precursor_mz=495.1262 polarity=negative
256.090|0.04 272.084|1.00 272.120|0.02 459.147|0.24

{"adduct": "[M+Cl]-", "candidate_formulas": "C25H24N4O3S (-0.2 ppm), C18H34Cl2N2O5S (+0.5 ppm), C10H29Cl2F2N10O2P (+2.2 ppm), C12H29ClN10O3S2 (+3.0 ppm), C24H29Cl2F3O (+4.4 ppm); 142 CHNOPSFCl formulas within 5 ppm", "formula": "C25H24N4O3S", "precursor_ion": "C25H24ClN4O3S-", "rdbe": "16", "smiles": "COc1ccc(N2C(=O)C(CC(=O)Nc3cccc(C)c3)N(Cc3ccncc3)C2=S)cc1", "instrument": "Orbitrap ID-X", "collision_energy": "15% (normalized)"}
